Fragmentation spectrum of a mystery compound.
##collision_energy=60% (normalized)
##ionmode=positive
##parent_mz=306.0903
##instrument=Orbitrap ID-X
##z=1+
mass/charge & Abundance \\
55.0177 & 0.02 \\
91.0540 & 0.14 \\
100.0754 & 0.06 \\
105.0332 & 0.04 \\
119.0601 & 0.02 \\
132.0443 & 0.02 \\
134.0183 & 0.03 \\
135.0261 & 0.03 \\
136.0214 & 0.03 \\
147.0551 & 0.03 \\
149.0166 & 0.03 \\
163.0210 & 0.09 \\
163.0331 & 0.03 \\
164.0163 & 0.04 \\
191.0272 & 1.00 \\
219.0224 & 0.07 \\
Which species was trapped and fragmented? [M+H]+
Mass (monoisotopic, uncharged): 305.0834
Calculated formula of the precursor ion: C14H16N3O3S+
Q: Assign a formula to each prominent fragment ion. 219.0224 C10H7N2O2S+, 191.0272 C9H7N2OS+, 149.0166 C7H5N2S+, 100.0754 C5H10NO+
Assignment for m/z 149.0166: C7H5N2S+
Losses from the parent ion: C4H9NO (morpholine) to 219.0224
Signature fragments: 100.0754 = methylene-morpholinium
Elemental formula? C14H15N3O3S
Unsaturation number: 9
What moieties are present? amide, thioether, morpholine, furan
Compound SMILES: O=C(CSc1ccc(-c2ccco2)nn1)N1CCOCC1
